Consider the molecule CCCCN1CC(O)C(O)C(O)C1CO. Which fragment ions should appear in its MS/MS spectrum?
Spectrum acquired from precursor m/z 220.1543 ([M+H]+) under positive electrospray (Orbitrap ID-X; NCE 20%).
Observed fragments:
strong (>30%): 220.1543
medium (5-30%): 202.1437
weak (<5%): 158.1174
